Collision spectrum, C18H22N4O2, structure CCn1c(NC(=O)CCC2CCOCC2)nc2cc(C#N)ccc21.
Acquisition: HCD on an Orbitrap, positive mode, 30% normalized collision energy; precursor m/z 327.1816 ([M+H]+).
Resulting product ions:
81.0697/0.02 [C6H9+],
91.0539/0.45 [C7H7+],
95.0853/0.09 [C7H11+],
99.0662/0.03,
123.0803/0.03 [C8H11O+],
144.1018/0.02 [C7H14NO2+],
165.0545/0.03,
187.0980/1.00 [C10H11N4+],
327.1825/0.05 [C18H23N4O2+]
